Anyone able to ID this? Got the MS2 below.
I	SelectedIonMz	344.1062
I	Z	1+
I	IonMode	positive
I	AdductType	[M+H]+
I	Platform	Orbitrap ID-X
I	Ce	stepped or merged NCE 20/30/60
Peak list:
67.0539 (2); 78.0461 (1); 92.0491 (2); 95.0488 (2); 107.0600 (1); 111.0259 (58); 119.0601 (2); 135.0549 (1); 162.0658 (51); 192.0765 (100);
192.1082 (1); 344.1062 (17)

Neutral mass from [M+H]+: 344.1062 - 1.0073 = 343.0989 Da.
The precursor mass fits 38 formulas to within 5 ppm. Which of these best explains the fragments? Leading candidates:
C17H17N3O3S -0.4 ppm, 100%
C12H18ClN7OS +2.1 ppm, 100%
C10H17N9OS2 -2.4 ppm, 100%
C11H18N7O2PS +2.6 ppm, 100%
Fragment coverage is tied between C17H17N3O3S and C10H17N9OS2; the assignment is C17H17N3O3S (-0.4 ppm, RDBE 11).
Interpreting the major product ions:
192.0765 C9H10N3O2+, loss of C8H8OS
162.0658 C8H8N3O+, loss of C9H10O2S
111.0259 C6H7S+, loss of C11H11N3O3
Which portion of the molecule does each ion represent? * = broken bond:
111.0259 *Cc1ccc(C)s1
Correct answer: c1(CCc2nc(-c3cc4c([nH]c3=O)CCOC4)no2)ccc(C)s1 with formula C17H17N3O3S
